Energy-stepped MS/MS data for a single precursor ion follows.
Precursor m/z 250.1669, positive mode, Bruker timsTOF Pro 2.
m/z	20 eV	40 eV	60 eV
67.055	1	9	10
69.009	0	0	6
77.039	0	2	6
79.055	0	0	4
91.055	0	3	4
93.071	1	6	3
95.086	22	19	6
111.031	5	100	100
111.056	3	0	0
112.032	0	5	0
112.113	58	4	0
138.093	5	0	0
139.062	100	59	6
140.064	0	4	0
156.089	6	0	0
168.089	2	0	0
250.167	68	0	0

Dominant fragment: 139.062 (C5H7N4O+) at low energy, 111.031 (C3H3N4O+) at high energy.
Which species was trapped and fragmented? [M+H]+
Formula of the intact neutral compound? C12H19N5O
Output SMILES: CCn1cc(NC(=O)N2CC3(CCCC3)C2)nn1
